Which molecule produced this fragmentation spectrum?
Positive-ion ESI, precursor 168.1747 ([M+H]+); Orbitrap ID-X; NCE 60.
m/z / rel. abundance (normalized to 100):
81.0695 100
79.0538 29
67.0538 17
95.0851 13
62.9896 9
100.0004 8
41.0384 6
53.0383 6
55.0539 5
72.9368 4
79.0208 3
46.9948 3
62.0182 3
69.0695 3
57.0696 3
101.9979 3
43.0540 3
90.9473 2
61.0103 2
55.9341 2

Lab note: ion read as [M+H]+, so M = 168.1747 - 1.0073 = 167.1674 Da.
Single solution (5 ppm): C11H21N, +0.1 ppm, RDBE 2.
Interpretation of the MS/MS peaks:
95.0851 C7H11+, loss of C4H11N
81.0695 C6H9+, loss of C5H13N
79.0538 C6H7+, loss of C5H15N
67.0538 C5H7+, loss of C6H15N
41.0384 C3H5+, loss of C8H17N
Assign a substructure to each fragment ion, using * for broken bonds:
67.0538 *C1CCC(*)C1
From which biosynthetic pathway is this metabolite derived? Terpenoids; Monoterpenoids; Camphane monoterpenoids
Reported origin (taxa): Wettsteinia inversa
Matched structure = N,2,3,3-tetramethylbicyclo[2.2.1]heptan-2-amine, C11H21N, CNC1(C)C2CCC(C2)C1(C)C
